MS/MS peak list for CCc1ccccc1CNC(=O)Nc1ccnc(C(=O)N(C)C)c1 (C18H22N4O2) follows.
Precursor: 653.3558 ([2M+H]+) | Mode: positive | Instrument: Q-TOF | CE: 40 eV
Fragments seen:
masses <- c(166.098, 192.076, 219.116, 327.180)
heights <- c(0.184, 0.046, 0.048, 1.000)
label <- c("C8H12N3O+", "C9H10N3O2+", NA, "C18H23N4O2+")
CCS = 250.5
